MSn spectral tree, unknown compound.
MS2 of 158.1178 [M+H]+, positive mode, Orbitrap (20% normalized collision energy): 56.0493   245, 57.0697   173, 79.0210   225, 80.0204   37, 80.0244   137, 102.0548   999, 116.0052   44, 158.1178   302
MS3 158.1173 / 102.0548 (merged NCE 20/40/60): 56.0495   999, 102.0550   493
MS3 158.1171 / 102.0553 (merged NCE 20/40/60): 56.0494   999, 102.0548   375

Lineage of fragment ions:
C8H16NO2+, minus C4H8 gives C4H8NO2+
C8H16NO2+, minus C4H8 gives C4H8NO2+
What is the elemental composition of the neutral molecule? C8H15NO2
Structure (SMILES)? CC(C)(C)N1CCC1C(=O)O
